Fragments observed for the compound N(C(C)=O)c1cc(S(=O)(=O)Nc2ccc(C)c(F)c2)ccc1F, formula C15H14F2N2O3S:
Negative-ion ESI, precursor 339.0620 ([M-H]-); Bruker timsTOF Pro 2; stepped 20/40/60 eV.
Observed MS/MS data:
                 #                 mz  RelativeIntensity                Ion
---------------------------------------------------------------------------
                 1            91.0187                  5
                 2           103.0431                  2             C7H5N-
                 3           104.0501                  2             C7H6N-
                 4           109.0329                  2
                 5           123.0498                 14
                 6           124.0570                 48            C7H7FN-
                 7           131.0379                 83            C8H5NO-
                 8           151.0439                  4
                 9           194.9996                 27
                10           240.0702                  4
                11           255.0949                  9
                12           319.0563                100      C15H12FN2O3S-
                13           339.0626                 97     C15H13F2N2O3S-
Collision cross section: 172.3
